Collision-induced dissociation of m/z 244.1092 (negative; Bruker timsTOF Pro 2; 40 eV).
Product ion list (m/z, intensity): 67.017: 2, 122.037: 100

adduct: [M-H]-
neutral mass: 245.1164
candidate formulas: C13H15N3O2 (+0.2 ppm), C8H18F3N3S (-3.6 ppm), C8H15F4N3O (+5.5 ppm), C7H17F2N3O4 (-9.1 ppm); 10 CHNOPSFCl formulas within 10 ppm
formula: C13H15N3O2
smiles: C(C(=O)Nc1cc(C)n[nH]1)c1cccc(OC)c1
name: 2-(3-methoxyphenyl)-N-(3-methyl-1H-pyrazol-5-yl)acetamide
